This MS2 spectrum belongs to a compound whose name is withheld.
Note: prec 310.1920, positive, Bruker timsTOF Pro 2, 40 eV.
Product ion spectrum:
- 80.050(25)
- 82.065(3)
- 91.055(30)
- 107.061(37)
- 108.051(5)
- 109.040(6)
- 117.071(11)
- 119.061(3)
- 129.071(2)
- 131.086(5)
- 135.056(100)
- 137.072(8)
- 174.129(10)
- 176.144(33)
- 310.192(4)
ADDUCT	[M+H]+
NEUTRAL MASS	309.1841
PRECURSOR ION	C19H24N3O+
DIAGNOSTIC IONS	91.055 = benzyl/tropylium
FORMULA	C19H23N3O
GROUPS	amide, benzene ring, piperidine, pyrazole
SMILES	O=C(c1c[nH]nc1C1CC1)N1CCC(Cc2ccccc2)CC1
